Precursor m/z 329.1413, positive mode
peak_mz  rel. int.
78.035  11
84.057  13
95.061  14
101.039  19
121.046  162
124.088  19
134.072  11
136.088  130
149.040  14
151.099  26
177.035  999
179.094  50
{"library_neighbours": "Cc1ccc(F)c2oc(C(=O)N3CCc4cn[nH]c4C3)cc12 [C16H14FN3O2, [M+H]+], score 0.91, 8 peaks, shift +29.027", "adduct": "[M+H]+", "formula": "C17H17FN4O2", "fragments": "177.035 C10H6FO2+; 121.046 C8H6F+", "smiles": "Cc1nc(C2CCN(C(=O)c3cc4c(C)ccc(F)c4o3)C2)n[nH]1", "instrument": "Bruker timsTOF Pro 2", "collision_energy": "40 eV", "ccs": "179.7"}
